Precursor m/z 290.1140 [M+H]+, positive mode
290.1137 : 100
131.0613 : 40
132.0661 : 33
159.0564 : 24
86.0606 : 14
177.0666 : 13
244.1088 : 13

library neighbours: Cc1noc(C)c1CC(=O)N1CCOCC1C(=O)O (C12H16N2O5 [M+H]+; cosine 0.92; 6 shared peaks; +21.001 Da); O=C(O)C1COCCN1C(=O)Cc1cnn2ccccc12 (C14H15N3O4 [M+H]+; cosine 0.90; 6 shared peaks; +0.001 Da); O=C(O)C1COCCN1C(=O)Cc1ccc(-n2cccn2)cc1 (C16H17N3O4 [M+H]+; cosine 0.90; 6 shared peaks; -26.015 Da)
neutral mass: 289.1063
formula: C14H15N3O4
fragments: 244.1088 C13H14N3O2+; 159.0564 C9H7N2O+; 132.0661 C5H10NO3+; 131.0613 C8H7N2+; 86.0606 C4H8NO+
name: 4-[2-(1H-indazol-3-yl)acetyl]morpholine-2-carboxylic acid
smiles: O1CCN(C(=O)Cc2n[nH]c3ccccc23)CC1C(=O)O
instrument: Bruker timsTOF Pro 2
collision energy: 20 eV
ccs: 164.4
